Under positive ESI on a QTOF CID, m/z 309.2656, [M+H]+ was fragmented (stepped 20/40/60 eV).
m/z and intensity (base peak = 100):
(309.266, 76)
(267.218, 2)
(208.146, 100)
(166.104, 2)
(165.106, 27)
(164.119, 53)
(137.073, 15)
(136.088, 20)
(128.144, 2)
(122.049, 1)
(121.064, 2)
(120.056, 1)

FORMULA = C17H32N4O
FRAGMENTS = 208.146 C11H18N3O+, 164.119 C9H14N3+, 136.088 C7H10N3+
RDBE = 4
SMILES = CCn1nc(C(C)C)cc1C(=O)NCCN(C(C)C)C(C)C
